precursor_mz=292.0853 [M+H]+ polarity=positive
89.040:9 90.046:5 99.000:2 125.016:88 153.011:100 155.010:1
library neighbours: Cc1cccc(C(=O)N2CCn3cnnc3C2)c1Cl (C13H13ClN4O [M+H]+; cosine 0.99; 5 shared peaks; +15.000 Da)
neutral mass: 291.0775
formula: C14H14ClN3O2
fragments: 153.011 C8H6ClO+; 125.016 C7H6Cl+; 89.040 C7H5+
rdbe: 9
groups: amide, benzene ring, aryl chloride
smiles: O=C(NCc1nnc(C2CC2)o1)c1cc(C)cc(Cl)c1
name: 3-chloro-N-[(5-cyclopropyl-1,3,4-oxadiazol-2-yl)methyl]-5-methylbenzamide
instrument: Bruker timsTOF Pro 2
collision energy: 40 eV
ccs: 172.7
